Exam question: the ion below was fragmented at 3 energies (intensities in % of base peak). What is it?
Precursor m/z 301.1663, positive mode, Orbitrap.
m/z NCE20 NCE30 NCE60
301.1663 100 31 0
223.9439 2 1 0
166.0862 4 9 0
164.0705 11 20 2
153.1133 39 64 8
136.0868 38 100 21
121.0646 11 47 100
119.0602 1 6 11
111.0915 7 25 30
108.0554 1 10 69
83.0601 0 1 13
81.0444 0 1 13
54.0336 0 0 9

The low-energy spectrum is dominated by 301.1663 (C16H21N4O2+), the high-energy spectrum by 121.0646 (C8H9O+).
- So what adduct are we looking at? [M+H]+
- Determine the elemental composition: C16H20N4O2
- Elucidated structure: c1(CC(=O)NN=Cc2cnn(CC)c2C)ccc(OC)cc1
